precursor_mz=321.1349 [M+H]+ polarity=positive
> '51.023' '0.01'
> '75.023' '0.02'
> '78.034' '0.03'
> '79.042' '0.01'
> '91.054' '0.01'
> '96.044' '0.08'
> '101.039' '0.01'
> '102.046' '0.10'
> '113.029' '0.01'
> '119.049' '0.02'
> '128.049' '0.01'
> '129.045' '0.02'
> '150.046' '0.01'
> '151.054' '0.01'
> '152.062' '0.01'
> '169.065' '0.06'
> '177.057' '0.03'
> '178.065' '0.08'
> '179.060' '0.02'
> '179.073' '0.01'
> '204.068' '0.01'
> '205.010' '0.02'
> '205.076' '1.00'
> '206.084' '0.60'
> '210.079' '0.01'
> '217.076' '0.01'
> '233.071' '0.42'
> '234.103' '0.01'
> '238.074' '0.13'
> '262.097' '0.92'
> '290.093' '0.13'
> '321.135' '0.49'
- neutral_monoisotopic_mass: 320.1273
- Formula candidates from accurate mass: C12H21ClF4N2O (-0.7 ppm), C18H16N4O2 (+0.9 ppm), C10H20N6O4S (+3.0 ppm); 26 CHNOPSFCl formulas within 5 ppm
- Give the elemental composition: C18H16N4O2
- Propose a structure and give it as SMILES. c1ccc2nc(-c3ccccn3)cc(C(=O)NCC(=O)NC)c2c1
- Instrument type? Orbitrap ID-X, MSn scans merged into one pseudo-MS2
- CE: merged NCE 20/30/40/60
